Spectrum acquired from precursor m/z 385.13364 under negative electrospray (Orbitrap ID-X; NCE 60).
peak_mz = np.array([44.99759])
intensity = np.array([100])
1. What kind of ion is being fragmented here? [M+HCOO]-
2. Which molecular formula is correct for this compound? C18H20N4OS
3. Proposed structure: Cn1nccc1-c1ccc(CCNC(=O)NCc2cccs2)cc1
4. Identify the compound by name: 1-{2-[4-(1-methyl-1H-pyrazol-5-yl)phenyl]ethyl}-3-[(thiophen-2-yl)methyl]urea
